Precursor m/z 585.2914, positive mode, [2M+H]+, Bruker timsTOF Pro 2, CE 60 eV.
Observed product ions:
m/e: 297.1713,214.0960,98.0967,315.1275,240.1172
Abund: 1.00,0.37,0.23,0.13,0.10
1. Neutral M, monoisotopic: 292.1423
2. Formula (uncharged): C15H20N2O4
3. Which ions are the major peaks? 98.0967 C6H12N+
4. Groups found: carboxylic acid; alcohol; urea; benzene ring; piperidine
5. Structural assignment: c1(CNC(=O)N2CC(C)CC(O)C2)cccc(C(=O)O)c1
